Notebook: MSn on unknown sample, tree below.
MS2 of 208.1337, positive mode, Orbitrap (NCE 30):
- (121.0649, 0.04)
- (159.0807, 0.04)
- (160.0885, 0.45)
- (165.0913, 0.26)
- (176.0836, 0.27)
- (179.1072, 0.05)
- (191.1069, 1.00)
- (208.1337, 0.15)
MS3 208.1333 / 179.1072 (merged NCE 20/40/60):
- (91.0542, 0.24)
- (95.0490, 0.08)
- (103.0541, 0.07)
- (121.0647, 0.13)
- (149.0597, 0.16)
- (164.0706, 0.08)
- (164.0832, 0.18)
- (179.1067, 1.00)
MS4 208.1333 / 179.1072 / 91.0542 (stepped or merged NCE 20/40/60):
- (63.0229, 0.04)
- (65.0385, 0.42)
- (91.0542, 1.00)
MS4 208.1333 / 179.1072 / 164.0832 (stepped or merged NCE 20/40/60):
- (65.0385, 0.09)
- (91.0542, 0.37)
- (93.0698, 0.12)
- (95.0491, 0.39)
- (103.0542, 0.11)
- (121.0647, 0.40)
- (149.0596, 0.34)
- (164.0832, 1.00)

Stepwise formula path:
C12H18NO2+, minus CH3N gives C11H15O2+, minus C4H8O2 gives C7H7+
C12H18NO2+, minus CH3N gives C11H15O2+, minus CH3 gives C10H12O2+
Note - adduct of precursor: [M+H]+. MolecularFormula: C12H17NO2. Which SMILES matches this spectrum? COc1cc2c(cc1OC)C(C)NCC2. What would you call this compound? Salsolidine.
